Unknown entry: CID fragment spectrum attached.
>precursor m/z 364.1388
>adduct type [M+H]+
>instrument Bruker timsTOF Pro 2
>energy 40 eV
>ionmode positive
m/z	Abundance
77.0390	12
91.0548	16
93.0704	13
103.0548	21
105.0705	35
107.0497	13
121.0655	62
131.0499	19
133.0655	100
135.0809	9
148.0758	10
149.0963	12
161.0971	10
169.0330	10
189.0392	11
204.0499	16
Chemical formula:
C17H16F3N5O
Which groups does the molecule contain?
benzene ring, trifluoromethyl
Assigned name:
N-[2-(3-ethoxyphenyl)cyclopropyl]-3-(trifluoromethyl)-[1,2,4]triazolo[4,3-b]pyridazin-6-amine
Write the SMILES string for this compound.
c1cc(NC2CC2c2cccc(OCC)c2)nn2c(C(F)(F)F)nnc12
